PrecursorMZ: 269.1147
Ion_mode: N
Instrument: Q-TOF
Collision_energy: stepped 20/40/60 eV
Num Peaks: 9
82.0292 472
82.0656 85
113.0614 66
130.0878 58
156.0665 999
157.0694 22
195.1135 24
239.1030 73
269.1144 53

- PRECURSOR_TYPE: [M-H]-
- Identify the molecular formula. C12H18N2O5
- Can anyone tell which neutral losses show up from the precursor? CH2O (formaldehyde) to 239.1030
- Translate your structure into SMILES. Cc1onc(CO)c1C(=O)NC(CC(C)C)C(=O)O
- Name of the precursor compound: (2R)-2-{[3-(hydroxymethyl)-5-methyl-1,2-oxazol-4-yl]formamido}-4-methylpentanoic acid
